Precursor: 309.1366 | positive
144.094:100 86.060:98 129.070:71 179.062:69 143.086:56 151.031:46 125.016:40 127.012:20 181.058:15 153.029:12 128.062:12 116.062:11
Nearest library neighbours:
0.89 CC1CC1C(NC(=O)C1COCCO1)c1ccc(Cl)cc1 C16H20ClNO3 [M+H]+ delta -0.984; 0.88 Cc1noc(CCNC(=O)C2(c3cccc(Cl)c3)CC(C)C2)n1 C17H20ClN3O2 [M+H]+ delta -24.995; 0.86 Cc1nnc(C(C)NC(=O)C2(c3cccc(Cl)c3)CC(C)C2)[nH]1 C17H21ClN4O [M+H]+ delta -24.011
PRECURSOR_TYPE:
[M+H]+
So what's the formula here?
C16H21ClN2O2
Deduced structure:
CC1CC1C(NC(=O)C1CNCCO1)c1ccc(Cl)cc1
Instrument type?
Bruker timsTOF Pro 2
CE:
40 eV
CCS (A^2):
172.1
